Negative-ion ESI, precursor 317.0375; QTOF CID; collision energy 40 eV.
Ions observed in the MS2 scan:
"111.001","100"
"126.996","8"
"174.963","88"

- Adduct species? [M-H]-
- What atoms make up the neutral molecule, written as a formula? C12H15ClN2O4S
- Compound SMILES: C(O)C(NS(=O)(=O)c1ccc(Cl)cc1)C(=O)NC1CC1
